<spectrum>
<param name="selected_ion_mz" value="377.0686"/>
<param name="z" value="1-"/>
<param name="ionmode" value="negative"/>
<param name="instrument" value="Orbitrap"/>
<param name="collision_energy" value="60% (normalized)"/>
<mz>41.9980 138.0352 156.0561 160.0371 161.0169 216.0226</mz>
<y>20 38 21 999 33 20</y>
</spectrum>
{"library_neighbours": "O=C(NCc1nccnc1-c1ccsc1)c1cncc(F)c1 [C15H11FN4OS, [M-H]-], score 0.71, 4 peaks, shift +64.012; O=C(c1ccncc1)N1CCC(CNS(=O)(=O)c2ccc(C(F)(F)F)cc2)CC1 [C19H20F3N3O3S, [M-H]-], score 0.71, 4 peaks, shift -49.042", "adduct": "[M-H]-", "neutral_mass": "378.0762", "candidate_formulas": "C17H13F3N4OS (-0.9 ppm), C15H16F2O9 (-1.0 ppm), C13H20FN4O2PS2 (+2.5 ppm), C12H17ClFN6O3P (-3.6 ppm), C8H12F5N8O2P (+4.7 ppm); 84 CHNOPSFCl formulas within 5 ppm", "formula": "C17H13F3N4OS", "smiles": "O=C(NCc1nccnc1-c1ccsc1)Nc1ccc(C(F)(F)F)cc1"}
